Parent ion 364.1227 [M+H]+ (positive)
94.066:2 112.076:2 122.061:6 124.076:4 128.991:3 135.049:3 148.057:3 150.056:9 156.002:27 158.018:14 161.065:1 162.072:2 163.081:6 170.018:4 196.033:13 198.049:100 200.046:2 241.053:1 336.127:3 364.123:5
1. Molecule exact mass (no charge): 363.1150
2. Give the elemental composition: C18H19ClFN3O2
3. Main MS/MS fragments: 198.049 C10H10ClFN+, 196.033 C10H8ClFN+, 170.018 C8H6ClFN+, 163.081 C10H10FN+, 158.018 C7H6ClFN+, 156.002 C7H4ClFN+, 150.056 C8H8NO2+
4. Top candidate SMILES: O=C(NC1CCN(c2ccc(F)c(Cl)c2)C1)c1onc2c1CCCC2
5. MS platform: Bruker timsTOF Pro 2
6. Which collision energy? 40 eV
7. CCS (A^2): 189.7
